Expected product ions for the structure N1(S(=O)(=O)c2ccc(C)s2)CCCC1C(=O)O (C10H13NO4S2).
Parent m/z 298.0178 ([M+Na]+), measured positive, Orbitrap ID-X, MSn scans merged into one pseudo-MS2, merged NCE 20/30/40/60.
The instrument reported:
INTENSE, over 30% at m/z 138.995 [C2H5NO4S+] / 75.023 / 298.018 / 139.006 / 129.010.
MODERATE, 5 to 30% at m/z 111.000 [CH5NO3S+] / 93.033 / 196.052.
